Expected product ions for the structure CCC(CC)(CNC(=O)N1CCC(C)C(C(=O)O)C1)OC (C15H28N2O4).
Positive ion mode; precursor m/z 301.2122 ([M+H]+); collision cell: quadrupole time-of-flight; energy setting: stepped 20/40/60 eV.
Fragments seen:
high (over 30%): 269.1867 98.0970. mid (5 to 30%): 142.0866 144.1023 126.0918 170.0816 100.1126 251.1757 169.0976. low (up to 5%): 301.2129 81.0704.
